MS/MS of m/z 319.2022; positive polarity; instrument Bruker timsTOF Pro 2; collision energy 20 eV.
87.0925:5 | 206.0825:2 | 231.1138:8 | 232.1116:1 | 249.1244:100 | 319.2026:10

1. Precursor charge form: [M+H]+
2. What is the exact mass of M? 318.1943
3. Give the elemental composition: C18H26N2O3
4. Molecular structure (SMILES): CCC(C)(C)N1CCN(C(=O)Cc2cccc(C(=O)O)c2)CC1
